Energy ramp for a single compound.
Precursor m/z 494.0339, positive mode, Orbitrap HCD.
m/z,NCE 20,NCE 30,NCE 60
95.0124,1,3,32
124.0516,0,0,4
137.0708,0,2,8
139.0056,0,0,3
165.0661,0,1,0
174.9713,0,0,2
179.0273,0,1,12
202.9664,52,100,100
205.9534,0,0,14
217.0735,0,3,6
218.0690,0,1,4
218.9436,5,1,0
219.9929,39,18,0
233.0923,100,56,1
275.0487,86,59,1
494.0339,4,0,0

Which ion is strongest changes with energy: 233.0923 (C12H13N2O3+) at the low end, 202.9664 (C8H5Cl2O2+) at the high end.
1. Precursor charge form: [M+H]+
2. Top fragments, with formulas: 275.0487 C13H11N2O3S+; 233.0923 C12H13N2O3+; 219.9929 C8H8Cl2NO2+; 202.9664 C8H5Cl2O2+; 179.0273 C8H7N2OS+; 95.0124 C5H3O2+
3. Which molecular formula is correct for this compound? C21H17Cl2N3O5S
4. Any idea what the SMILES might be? COc1ccc(NC(=O)c2ccco2)cc1NC(=S)NC(=O)c1cc(Cl)cc(Cl)c1OC
